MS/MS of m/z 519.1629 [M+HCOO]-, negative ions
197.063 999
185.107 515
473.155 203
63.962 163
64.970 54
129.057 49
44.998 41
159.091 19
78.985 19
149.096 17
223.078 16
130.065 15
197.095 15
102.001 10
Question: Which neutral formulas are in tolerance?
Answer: C24H30N2O4S2 (0.0 ppm), C19H33F2O7PS (-1.2 ppm), C21H28F2N2O6S (+2.3 ppm), C18H33Cl2F5N2S (-3.1 ppm); 159 CHNOPSFCl formulas within 5 ppm
Question: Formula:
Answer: C24H30N2O4S2
Question: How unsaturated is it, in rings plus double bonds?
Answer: 11
Question: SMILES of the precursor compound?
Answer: C(CNC1CS(=O)(=O)CC1S(=O)(=O)c1ccc(C(C)(C)C)cc1)c1c[nH]c2ccccc12
Question: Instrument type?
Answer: Orbitrap ID-X
Question: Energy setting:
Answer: stepped or merged NCE 15/20/60
